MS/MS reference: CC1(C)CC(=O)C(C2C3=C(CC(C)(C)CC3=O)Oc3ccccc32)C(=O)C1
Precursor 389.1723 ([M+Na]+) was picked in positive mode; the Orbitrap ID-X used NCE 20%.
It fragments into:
INTENSE [above 30% of base peak]	389.1715 [C23H26NaO4+] / 163.0727 [C8H12NaO2+]
MODERATE [5-30%]	227.1067 [C15H15O2+] / 181.0833
